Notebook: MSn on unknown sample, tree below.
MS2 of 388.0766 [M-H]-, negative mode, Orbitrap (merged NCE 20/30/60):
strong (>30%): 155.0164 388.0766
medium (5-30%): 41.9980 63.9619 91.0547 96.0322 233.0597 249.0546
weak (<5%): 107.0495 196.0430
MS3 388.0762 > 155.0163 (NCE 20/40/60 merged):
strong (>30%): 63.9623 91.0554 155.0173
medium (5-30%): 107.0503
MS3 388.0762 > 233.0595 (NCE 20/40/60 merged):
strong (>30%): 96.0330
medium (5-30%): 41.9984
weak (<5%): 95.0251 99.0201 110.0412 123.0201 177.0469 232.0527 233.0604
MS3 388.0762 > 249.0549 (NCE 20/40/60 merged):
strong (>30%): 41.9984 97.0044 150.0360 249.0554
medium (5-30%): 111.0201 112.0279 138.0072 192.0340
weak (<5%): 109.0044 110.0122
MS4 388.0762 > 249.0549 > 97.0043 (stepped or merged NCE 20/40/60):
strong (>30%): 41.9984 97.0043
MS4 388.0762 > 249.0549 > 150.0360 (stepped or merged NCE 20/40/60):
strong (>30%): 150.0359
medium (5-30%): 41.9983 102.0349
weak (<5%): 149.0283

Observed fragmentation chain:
C18H15FN3O4S- -(C11H8FN3O2)-> C7H7O2S-
What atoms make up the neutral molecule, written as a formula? C18H16FN3O4S. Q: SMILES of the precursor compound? Fc1cccc(NC(=O)Cn2ccn(S(=O)(=O)c3ccc(C)cc3)c2=O)c1.
